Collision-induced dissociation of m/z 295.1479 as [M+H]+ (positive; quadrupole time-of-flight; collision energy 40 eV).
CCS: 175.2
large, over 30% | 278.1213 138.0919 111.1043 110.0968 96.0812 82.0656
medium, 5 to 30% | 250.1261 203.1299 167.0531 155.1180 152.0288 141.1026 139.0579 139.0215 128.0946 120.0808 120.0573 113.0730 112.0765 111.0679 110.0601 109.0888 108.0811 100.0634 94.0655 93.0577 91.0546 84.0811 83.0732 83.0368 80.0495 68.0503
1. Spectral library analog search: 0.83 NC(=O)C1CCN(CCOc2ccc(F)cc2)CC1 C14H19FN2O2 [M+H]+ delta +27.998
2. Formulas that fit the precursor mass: C15H19F5 (-0.2 ppm), C15H22N2O2S (+1.4 ppm), C14H24ClFO3 (+2.8 ppm), C13H21F3N2S (+9.8 ppm); 25 CHNOPSFCl formulas within 10 ppm
3. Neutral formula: C15H22N2O2S
4. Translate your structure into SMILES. CSc1ccc(OCCN2CCC(C(N)=O)CC2)cc1
